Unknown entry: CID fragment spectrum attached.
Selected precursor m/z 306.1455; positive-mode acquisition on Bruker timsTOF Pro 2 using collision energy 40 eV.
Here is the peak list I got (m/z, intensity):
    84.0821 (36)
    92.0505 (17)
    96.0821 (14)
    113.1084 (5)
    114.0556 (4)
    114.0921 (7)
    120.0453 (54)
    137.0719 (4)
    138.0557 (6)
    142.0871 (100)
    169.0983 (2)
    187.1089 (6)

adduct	[M+H]+
formula	C15H19N3O4
smiles	O=C(O)CN1CCCCC(NC(=O)Cc2cccnc2)C1=O
